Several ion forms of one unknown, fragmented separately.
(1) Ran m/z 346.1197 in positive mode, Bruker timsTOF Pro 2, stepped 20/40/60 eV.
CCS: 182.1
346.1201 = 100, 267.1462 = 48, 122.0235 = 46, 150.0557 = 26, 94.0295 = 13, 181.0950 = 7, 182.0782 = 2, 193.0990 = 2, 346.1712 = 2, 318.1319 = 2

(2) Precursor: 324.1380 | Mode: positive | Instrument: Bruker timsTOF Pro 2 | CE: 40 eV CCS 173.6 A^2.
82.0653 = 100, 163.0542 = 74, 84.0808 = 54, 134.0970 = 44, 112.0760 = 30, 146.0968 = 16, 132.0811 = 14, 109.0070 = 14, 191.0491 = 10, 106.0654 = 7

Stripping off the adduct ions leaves 323.1305 from 346.1197 as [M+Na]+, 323.1307 from 324.1380 as [M+H]+.
Question: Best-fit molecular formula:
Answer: C15H21N3O3S
Question: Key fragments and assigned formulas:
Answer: from the [M+H]+ precursor, 146.0968 C10H12N+; 134.0970 C9H12N+; 112.0760 C6H10NO+; 84.0808 C5H10N+; 82.0653 C5H8N+
Question: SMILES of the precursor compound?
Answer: CC1Cc2ccccc2N1C(=O)C1CCN(S(N)(=O)=O)CC1
